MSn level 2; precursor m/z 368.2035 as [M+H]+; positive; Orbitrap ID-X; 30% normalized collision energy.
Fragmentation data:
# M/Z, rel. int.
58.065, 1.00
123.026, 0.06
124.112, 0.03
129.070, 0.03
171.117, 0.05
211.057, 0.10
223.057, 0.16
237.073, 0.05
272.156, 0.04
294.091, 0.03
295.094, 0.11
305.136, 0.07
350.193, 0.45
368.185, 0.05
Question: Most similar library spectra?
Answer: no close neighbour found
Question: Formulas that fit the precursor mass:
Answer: C15H25N7O4 (-1.6 ppm), C10H25F4N7O3 (+2.0 ppm), C23H29NOS (-2.1 ppm), C16H26FN7S (+2.1 ppm); 19 CHNOPSFCl formulas within 5 ppm
Question: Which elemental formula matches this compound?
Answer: C23H29NOS
Question: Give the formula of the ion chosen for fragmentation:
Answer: C23H30NOS+
Question: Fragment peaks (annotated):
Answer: 350.193 C23H28NS+, 223.057 C15H11S+, 58.065 C3H8N+
Question: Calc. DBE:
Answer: 10
Question: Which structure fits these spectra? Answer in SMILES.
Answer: c1cccc2c1SCc1ccccc1C2(O)C1CCCCC1CN(C)C
